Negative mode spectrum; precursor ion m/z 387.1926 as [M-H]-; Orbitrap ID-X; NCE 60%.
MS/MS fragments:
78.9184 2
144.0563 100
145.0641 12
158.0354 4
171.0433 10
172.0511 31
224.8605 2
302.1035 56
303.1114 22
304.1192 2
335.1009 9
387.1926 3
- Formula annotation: C22H24N6O
- Structural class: Organoheterocyclic compounds > Benzimidazoles
- Report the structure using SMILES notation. CC1CCCN1Cc1nc2ccc(NC(=O)c3ccc4c(cnn4C)c3)cc2[nH]1
